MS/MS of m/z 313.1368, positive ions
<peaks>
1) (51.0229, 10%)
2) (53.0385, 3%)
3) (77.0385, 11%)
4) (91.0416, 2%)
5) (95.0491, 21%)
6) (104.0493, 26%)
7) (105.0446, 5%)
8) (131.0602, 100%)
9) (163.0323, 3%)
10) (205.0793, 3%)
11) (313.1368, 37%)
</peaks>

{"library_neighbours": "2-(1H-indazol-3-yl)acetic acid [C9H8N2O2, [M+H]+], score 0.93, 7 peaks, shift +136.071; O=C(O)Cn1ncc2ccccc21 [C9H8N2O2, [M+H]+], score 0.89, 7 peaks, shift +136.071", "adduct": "[M+H]+", "neutral_mass": "312.1296", "candidate_formulas": "C18H20N2OS (-0.4 ppm), C12H19F3N2O4 (-0.5 ppm), C10H24N4O3S2 (+1.7 ppm), C9H20N4O8 (+4.5 ppm); 18 CHNOPSFCl formulas within 5 ppm", "formula": "C18H20N2OS", "precursor_ion": "C18H21N2OS+", "fragments": "205.0793 C11H13N2S+, 131.0602 C8H7N2+, 95.0491 C6H7O+, 77.0385 C6H5+", "smiles": "Cc1cccc(OCCCSCc2nc3ccccc3[nH]2)c1", "instrument": "Orbitrap ID-X, MSn scans merged into one pseudo-MS2", "collision_energy": "stepped or merged NCE 20/30/40/45/60"}
